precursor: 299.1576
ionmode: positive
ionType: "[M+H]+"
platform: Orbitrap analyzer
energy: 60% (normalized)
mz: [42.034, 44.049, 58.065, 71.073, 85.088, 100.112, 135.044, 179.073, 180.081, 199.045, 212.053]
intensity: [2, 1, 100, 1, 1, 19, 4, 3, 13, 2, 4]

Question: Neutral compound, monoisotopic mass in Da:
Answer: 298.1504
Question: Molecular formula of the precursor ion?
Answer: C18H23N2S+
Question: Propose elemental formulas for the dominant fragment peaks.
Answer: 180.081 C13H10N+, 100.112 C6H14N+, 58.065 C3H8N+
Question: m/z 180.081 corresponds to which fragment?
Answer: C13H10N+
Question: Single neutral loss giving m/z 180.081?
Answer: C5H13NS
Question: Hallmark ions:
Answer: 58.065 = dimethyliminium
Question: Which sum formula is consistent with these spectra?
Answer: C18H22N2S
Question: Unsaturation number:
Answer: 9
Question: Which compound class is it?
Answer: Benzothiazines / Phenothiazines
Question: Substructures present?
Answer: tertiary amine, aniline nitrogen, benzene ring
Question: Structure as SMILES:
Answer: CC(CN(C)C)CN1c2ccccc2Sc2ccccc21
Question: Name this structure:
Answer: trimeprazine
